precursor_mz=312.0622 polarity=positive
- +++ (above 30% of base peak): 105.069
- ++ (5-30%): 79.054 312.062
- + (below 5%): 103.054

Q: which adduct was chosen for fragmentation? [M+H]+. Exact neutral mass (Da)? 311.0551. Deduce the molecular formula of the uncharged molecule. C16H13N3S2. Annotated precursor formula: C16H14N3S2+. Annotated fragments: 105.069 C8H9+; 103.054 C8H7+; 79.054 C6H7+. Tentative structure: Cc1cccc(CSc2nnc3sc4ccccc4n23)c1. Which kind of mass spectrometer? Orbitrap ID-X. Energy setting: NCE 20/30/60 merged.
